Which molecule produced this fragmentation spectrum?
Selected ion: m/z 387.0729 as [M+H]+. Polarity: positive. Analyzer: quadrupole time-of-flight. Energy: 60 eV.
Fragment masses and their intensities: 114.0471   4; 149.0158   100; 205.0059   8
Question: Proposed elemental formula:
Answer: C17H14ClF3N2O3
Question: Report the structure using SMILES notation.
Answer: NC(=O)C1CN(C(=O)c2ccc(-c3ccccc3Cl)o2)CC1C(F)(F)F
